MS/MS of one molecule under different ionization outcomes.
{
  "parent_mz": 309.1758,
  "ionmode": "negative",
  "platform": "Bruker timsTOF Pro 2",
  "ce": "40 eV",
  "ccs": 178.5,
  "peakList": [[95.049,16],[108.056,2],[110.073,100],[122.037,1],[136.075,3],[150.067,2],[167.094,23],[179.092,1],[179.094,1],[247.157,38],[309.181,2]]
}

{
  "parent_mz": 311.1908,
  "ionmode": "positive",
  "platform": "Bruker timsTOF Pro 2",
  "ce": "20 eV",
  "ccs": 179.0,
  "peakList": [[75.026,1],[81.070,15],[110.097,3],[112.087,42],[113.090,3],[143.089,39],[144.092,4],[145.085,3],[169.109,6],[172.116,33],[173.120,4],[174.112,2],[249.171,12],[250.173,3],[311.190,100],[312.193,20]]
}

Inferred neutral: 310.1831 from 309.1758 as [M-H]-; 310.1835 from 311.1908 as [M+H]+
Question: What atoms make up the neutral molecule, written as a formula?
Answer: C15H26N4OS
Question: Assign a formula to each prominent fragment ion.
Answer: from the [M-H]- precursor, 247.157 C13H19N4O-, 167.094 C7H11N4O-, 110.073 C5H8N3-, 95.049 C6H7O-
Question: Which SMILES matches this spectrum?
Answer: CCSC1CCCCC1NCC(=O)Nc1cc(C)nn1C
